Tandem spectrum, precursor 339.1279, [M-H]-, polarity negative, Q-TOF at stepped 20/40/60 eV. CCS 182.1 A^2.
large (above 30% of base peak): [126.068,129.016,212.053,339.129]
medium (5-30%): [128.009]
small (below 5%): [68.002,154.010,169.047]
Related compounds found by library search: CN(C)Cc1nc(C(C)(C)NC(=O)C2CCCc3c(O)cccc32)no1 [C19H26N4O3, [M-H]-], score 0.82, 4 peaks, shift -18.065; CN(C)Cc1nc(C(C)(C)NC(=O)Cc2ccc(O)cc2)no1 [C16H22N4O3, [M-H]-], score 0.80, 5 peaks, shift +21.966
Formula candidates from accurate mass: C15H18F2N4O3 (+1.4 ppm), C12H19F3N4O4 (-2.0 ppm), C14H23ClF2N2O3 (-4.0 ppm), C16H25N2O2PS (-6.6 ppm), C14H28O5S2 (-7.8 ppm); 58 CHNOPSFCl formulas within 10 ppm
Which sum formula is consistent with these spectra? C15H18F2N4O3
What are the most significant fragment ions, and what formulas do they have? 212.053 C10H8F2NO2-, 129.016 C6H3F2O-, 126.068 C5H8N3O-, 68.002 C2N2O-
Candidate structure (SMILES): CN(C)Cc1nc(C(C)(C)NC(=O)c2cc(F)c(O)c(F)c2)no1
